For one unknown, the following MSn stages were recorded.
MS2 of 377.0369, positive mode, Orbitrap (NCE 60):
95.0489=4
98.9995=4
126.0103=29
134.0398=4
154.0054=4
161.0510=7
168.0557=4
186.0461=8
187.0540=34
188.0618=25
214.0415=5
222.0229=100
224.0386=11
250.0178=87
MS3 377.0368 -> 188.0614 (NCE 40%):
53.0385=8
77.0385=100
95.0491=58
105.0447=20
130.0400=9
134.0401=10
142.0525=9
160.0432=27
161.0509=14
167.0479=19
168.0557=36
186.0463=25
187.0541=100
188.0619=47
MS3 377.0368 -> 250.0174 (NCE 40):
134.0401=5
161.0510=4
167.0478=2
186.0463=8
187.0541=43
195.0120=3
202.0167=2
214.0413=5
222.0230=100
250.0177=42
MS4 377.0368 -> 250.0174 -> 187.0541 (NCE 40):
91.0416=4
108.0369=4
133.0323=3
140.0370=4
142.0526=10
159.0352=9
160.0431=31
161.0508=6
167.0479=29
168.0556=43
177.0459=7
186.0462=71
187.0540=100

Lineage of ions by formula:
C17H12Cl2FN4O+ -(C7H5Cl2NO)-> C10H7FN3+
C17H12Cl2FN4O+ -(C6H6ClN)-> C11H6ClFN3O+ -(CClO)-> C10H6FN3+
adduct	[M+H]+
formula	C17H11Cl2FN4O
smiles	O=C(Nc1ccccc1Cl)c1ccc(Nc2nc(Cl)ncc2F)cc1
